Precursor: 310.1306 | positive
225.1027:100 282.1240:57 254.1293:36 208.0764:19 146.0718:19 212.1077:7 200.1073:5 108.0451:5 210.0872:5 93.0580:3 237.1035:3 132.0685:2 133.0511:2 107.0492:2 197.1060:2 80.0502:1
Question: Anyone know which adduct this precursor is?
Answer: [M+H]+
Question: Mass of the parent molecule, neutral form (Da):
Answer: 309.1226
Question: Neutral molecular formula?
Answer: C16H15N5O2
Question: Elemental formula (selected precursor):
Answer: C16H16N5O2+
Question: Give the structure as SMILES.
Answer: Cc1ccc(Oc2ccccc2NC(=O)Cn2cnnn2)cc1
Question: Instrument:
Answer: Bruker timsTOF Pro 2
Question: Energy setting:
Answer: 20 eV
Question: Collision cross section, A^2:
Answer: 177.1
